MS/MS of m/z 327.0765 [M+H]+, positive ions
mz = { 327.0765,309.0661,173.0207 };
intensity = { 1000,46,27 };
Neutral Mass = 326.0701
Formula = C15H13F3N2OS
Neutral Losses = H2O (water) to 309.0661
Smiles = c1ccc(C(F)(F)F)cc1C(=O)Nc1nc2c(s1)CCCC2
Instrument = Orbitrap ID-X
Collision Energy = NCE 20
